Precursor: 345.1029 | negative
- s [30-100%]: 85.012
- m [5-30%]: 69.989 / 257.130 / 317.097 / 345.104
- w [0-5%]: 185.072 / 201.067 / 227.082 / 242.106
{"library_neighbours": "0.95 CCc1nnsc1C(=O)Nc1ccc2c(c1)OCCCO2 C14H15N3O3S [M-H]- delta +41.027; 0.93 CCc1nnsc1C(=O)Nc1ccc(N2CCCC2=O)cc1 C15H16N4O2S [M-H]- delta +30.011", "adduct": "[M-H]-", "candidate_formulas": "C16H18N4O3S (+0.6 ppm), C13H16F2N4O5 (+3.8 ppm), C16H21ClF2N2S (+5.7 ppm), C13H22N4O3S2 (-9.1 ppm), C19H20FO3P (-9.3 ppm); 88 CHNOPSFCl formulas within 10 ppm", "formula": "C16H18N4O3S", "smiles": "CCc1nnsc1C(=O)Nc1ccc(N2CCCC2=O)c(OC)c1", "instrument": "Bruker timsTOF Pro 2", "collision_energy": "stepped 20/40/60 eV", "ccs": "188.9"}
